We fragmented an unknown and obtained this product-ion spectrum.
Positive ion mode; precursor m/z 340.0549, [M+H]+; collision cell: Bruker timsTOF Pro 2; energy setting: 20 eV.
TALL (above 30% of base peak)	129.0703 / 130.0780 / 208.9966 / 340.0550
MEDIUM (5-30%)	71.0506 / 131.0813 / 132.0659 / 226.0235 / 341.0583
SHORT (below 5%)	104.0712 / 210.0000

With [M+H]+ as the ion type, we get M = 340.0549 - 1.0073 = 339.0476.
Elemental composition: C15H18BrNO3, +1.8 ppm, RDBE 7.
Annotated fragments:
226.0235 C10H13BrN+, loss of C5H6O3
208.9966 C10H10Br+, loss of C5H9NO3
132.0659 C5H10NO3+, loss of C10H9Br
130.0780 C10H10+, loss of C5H9BrNO3
129.0703 C10H9+, loss of C5H10BrNO3
71.0506 C4H7O+, loss of C11H12BrNO2
Explained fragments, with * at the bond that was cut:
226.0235 *NC1CC(c2ccc(Br)cc2)C1
208.9966 *C1CC(c2ccc(Br)cc2)C1
132.0659 *NC(=O)C1(O)CCOC1
130.0780 *c1ccc(C2CC(*)C2)cc1
Output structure c1cc(C2CC(NC(=O)C3(O)CCOC3)C2)ccc1Br, formula C15H18BrNO3.
